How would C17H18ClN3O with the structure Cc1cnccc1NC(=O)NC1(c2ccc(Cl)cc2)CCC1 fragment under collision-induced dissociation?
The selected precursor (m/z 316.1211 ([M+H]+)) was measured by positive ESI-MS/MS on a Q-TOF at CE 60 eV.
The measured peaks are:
Minor (0-5%)	82.066, 125.016, 137.016
Moderate (5-30%)	92.050, 93.046, 108.069, 135.056
Major (30-100%)	109.077
